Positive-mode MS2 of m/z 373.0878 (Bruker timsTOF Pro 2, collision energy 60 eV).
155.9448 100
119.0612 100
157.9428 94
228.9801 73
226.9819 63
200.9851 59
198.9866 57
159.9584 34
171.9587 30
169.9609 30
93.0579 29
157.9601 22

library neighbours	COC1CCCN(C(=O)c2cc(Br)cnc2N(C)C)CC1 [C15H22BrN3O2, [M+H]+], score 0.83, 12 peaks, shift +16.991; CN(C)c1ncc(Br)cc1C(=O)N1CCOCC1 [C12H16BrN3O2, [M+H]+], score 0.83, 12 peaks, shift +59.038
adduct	[M+H]+
formula	C14H21BrN4O3
smiles	CN(C)c1ncc(Br)cc1C(=O)NCC1(CO)COCCN1
